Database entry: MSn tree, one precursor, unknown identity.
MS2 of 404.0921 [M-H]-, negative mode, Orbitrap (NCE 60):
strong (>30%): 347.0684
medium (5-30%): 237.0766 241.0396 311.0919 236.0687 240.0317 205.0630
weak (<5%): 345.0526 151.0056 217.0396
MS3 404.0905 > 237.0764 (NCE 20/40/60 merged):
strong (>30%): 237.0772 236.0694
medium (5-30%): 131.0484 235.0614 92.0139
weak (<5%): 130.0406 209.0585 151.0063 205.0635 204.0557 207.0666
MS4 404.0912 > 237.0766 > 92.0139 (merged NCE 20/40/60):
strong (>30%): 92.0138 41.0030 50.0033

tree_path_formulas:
C21H15ClN5O2- -(C8H6ClNO)-> C13H9N4O-
FORMULA: C21H16ClN5O2
SMILES: CNC(=O)c1cc(C(=O)c2ccc3nc(Nc4ccc(Cl)cc4)[nH]c3c2)ccn1
NAME: 4-{2-[(4-CHLOROPHENYL)AMINO]-1H-1,3-BENZODIAZOLE-5-CARBONYL}-N-METHYLPYRIDINE-2-CARBOXAMIDE
